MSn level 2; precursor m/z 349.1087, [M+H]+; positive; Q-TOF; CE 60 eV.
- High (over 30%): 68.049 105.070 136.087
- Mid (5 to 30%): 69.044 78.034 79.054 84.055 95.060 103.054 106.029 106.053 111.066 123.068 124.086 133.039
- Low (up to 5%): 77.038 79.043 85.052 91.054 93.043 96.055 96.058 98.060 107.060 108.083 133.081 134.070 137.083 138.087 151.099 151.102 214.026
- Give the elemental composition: C14H16N6O3S
- Structure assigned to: 3-methyl-N-{2-methyl-5H,6H,7H,8H-[1,2,4]triazolo[1,5-a]pyridin-8-yl}-[1,2]oxazolo[5,4-b]pyridine-5-sulfonamide
- Structure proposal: N(C1CCCn2nc(C)nc21)S(=O)(=O)c1cnc2onc(C)c2c1
